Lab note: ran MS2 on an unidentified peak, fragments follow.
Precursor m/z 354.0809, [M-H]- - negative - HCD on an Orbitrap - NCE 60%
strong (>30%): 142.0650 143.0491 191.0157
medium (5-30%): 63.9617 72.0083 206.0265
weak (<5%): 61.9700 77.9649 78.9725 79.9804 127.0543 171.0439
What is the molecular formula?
C19H17NO4S
Functional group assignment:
carboxylic acid; sulfonamide; benzene ring
Structure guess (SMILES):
O=C(O)C(Cc1ccccc1)NS(=O)(=O)c1ccc2ccccc2c1
